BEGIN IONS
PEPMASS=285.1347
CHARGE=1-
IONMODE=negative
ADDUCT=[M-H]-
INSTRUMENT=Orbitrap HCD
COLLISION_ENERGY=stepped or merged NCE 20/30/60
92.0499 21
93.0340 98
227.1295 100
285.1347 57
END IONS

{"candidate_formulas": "C10H19ClN8 (-0.5 ppm), C12H24F2O3S (+1.9 ppm), C15H18N4O2 (-3.5 ppm); 13 CHNOPSFCl formulas within 5 ppm", "formula": "C15H18N4O2", "smiles": "Cc1nc2n(n1)CC(NC(=O)COc1ccccc1)CC2"}
